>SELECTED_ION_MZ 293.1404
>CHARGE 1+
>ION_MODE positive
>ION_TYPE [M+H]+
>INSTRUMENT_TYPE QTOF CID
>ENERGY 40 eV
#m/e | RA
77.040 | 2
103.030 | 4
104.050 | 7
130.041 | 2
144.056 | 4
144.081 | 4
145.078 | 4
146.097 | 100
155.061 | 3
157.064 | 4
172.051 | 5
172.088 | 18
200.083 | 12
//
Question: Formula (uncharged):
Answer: C17H16N4O
Question: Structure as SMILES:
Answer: N#Cc1cccnc1NC1CCCN(c2ccccc2)C1=O
